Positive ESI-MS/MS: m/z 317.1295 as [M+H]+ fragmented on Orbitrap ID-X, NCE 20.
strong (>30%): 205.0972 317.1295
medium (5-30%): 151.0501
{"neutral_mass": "316.1223", "candidate_formulas": "C17H17FN2O3 (-0.3 ppm), C19H21ClO2 (-2.5 ppm), C13H26Cl2O4 (+4.5 ppm), C12H21ClN6S (-4.6 ppm); 26 CHNOPSFCl formulas within 5 ppm", "formula": "C17H17FN2O3", "precursor_ion": "C17H18FN2O3+", "fragments": "205.0972 C11H13N2O2+, 151.0501 C7H7N2O2+", "groups": "carboxylic acid; benzene ring; pyridine; piperidine; aryl fluoride", "smiles": "O=C(O)c1ccc(N2CCC(Oc3ccc(F)cc3)CC2)nc1"}
